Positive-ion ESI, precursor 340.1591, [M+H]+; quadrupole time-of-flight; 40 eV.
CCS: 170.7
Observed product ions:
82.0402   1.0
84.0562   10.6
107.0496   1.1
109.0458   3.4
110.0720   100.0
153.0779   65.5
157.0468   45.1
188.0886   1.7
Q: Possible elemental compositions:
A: C19H27Cl2N (-0.7 ppm), C15H19F2N5O2 (+3.4 ppm), C18H18FN5O (+6.7 ppm); 39 CHNOPSFCl formulas within 10 ppm
Q: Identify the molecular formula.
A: C15H19F2N5O2
Q: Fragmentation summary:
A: 157.0468 C8H7F2O+, 84.0562 C3H6N3+
Q: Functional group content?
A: urea, benzene ring
Q: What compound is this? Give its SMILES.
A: c1c(CN(C)C(=O)NC(C)c2nncn2C)cccc1OC(F)F
Q: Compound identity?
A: 1-{[3-(difluoromethoxy)phenyl]methyl}-1-methyl-3-[1-(4-methyl-4H-1,2,4-triazol-3-yl)ethyl]urea
